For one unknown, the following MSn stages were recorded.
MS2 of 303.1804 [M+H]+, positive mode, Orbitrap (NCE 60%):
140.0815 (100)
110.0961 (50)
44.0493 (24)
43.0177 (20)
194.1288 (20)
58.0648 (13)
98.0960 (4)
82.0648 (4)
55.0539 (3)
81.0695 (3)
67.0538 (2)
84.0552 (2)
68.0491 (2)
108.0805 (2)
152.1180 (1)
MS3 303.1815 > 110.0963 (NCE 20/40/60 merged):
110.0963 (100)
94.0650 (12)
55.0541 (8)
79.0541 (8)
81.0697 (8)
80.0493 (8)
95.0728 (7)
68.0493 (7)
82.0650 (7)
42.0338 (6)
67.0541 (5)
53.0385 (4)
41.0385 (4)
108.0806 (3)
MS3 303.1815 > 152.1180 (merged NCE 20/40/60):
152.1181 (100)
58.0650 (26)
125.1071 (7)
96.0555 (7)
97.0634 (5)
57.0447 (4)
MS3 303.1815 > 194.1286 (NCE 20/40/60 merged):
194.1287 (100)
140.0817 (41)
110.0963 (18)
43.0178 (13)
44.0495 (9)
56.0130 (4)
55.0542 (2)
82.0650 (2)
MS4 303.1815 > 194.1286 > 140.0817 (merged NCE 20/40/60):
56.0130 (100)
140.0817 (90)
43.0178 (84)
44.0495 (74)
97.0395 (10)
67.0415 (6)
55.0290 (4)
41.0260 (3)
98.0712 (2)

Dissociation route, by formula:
C16H23N4O2+ -(C9H11N3O2)-> C7H12N+
C16H23N4O2+ -(C8H9NO2)-> C8H14N3+
C16H23N4O2+ -(C6H7NO)-> C10H16N3O+ -(C4H6)-> C6H10N3O+
{"formula": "C16H22N4O2", "smiles": "Cc1cccc(OCC2CCCN(Cc3noc(C)n3)C2)n1"}
